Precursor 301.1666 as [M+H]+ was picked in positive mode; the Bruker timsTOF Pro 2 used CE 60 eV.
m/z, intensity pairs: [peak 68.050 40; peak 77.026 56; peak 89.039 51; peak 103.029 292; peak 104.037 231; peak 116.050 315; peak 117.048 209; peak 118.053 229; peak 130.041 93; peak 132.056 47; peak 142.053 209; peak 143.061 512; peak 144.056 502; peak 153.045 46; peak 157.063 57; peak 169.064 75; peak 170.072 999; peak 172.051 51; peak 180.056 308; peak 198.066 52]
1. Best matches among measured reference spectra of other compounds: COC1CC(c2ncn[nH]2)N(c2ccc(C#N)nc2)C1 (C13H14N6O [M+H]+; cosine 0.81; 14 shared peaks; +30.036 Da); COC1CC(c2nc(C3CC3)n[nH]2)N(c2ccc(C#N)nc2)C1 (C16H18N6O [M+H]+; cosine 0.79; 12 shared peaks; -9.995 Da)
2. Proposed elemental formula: C16H20N4O2
3. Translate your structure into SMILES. COC1CC(C(=O)N2CCCC2)N(c2ccc(C#N)nc2)C1
